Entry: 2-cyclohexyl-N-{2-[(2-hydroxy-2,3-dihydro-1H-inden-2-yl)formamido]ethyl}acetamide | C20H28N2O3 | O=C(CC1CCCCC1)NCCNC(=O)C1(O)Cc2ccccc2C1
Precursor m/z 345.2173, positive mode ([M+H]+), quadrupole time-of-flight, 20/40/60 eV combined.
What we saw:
# TALL [> 30 %]
87.056 / 97.102 / 115.055 / 143.050 / 168.139 / 186.092 / 204.103 / 211.145 / 221.129 / 345.218
# MEDIUM [5–30 %]
125.097 / 203.118
